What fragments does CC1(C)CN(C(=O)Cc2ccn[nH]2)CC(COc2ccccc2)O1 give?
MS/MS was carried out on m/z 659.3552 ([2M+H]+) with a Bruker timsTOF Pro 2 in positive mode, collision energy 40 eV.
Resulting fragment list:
1) Peak: 204.1402 / 5.1 C13H18NO+
2) Peak: 222.1499 / 2.5 C13H20NO2+
3) Peak: 258.1241 / 3.7 C14H16N3O2+
4) Peak: 312.1715 / 26.2 C18H22N3O2+
5) Peak: 330.1818 / 100.0 C18H24N3O3+
CCS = 247.4
